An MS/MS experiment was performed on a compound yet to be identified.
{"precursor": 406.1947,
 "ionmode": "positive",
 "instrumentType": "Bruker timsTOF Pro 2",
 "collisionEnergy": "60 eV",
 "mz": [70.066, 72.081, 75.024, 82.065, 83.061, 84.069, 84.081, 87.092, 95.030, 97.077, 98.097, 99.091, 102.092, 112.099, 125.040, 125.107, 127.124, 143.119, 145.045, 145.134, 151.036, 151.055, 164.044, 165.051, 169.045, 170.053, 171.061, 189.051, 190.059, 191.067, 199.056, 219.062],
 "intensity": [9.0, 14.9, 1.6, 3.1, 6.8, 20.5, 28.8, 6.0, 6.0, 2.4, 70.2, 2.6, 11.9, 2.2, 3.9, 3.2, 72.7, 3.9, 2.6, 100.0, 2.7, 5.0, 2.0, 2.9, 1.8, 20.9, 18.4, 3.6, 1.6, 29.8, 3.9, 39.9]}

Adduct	[M+H]+
Precursor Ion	C21H26F2N3O3+
Formula	C21H25F2N3O3
Smiles	c1(F)ccccc1Oc1ccc(CNC(=O)N2CCN(CC(C)O)CC2)cc1F
Name	N-{[3-fluoro-4-(2-fluorophenoxy)phenyl]methyl}-4-[(2S)-2-hydroxypropyl]piperazine-1-carboxamide
